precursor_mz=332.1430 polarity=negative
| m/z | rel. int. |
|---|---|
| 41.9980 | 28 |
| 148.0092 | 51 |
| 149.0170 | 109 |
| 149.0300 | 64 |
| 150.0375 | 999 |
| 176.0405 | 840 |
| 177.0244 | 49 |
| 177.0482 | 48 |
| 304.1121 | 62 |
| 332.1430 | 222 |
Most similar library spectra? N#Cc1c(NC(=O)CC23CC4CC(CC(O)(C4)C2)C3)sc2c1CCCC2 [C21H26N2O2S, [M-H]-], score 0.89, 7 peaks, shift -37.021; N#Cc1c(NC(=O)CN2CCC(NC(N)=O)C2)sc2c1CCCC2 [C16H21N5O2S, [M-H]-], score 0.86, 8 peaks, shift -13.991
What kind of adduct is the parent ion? [M-H]-
Formula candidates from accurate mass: C14H27ClF3NS (-0.6 ppm), C14H21F2N3O4 (+0.8 ppm), C17H23N3O2S (-2.5 ppm), C12H26F2NO5P (-4.2 ppm); 26 CHNOPSFCl formulas within 5 ppm
Empirical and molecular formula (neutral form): C17H23N3O2S
Precursor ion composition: C17H22N3O2S-
Formula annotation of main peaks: 304.1121 C15H18N3O2S-, 177.0482 C9H9N2S-, 177.0244 C9H7NOS-, 176.0405 C9H8N2S-, 150.0375 C8H8NS-, 149.0300 C8H7NS-, 149.0170 C7H5N2S-, 148.0092 C7H4N2S-
Which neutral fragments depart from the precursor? C2H4 (ethylene) to 304.1121
Which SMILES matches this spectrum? O=C(CN1CC(C)OC(C)C1)Nc1sc2c(c1C#N)CCCC2
Instrument: Orbitrap ID-X
Which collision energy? NCE 60
